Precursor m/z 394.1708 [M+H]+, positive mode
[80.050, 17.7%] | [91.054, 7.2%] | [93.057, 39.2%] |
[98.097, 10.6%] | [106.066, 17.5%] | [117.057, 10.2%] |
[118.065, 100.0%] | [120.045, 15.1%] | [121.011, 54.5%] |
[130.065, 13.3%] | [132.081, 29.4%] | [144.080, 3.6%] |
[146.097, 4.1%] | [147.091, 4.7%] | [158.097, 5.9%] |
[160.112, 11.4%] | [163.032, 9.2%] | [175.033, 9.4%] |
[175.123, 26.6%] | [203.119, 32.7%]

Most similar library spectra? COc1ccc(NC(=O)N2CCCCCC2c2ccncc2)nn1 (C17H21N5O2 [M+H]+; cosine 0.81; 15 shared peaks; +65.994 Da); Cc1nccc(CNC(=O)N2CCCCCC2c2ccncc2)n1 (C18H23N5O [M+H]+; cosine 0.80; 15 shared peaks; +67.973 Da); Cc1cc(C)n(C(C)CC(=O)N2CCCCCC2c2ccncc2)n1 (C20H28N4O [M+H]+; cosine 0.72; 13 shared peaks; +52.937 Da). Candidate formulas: C14H29F2NO7S (+0.6 ppm), C21H23N5OS (+3.0 ppm), C21H20FN5O2 (+8.7 ppm), C13H21F6N5O2 (+9.1 ppm), C14H30Cl2FN3O4 (+9.6 ppm); 102 CHNOPSFCl formulas within 10 ppm. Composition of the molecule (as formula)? C21H23N5OS. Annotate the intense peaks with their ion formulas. 203.119 C12H15N2O+; 175.123 C11H15N2+; 132.081 C9H10N+; 120.045 C7H6NO+; 118.065 C8H8N+; 106.066 C7H8N+; 93.057 C6H7N+; 80.050 C5H6N+. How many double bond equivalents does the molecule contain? 13. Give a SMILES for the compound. n1ccc(C2CCCCCN2C(=O)NCc2nnc(-c3ccccc3)s2)cc1. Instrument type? Bruker timsTOF Pro 2. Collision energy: 60 eV. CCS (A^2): 192.9.
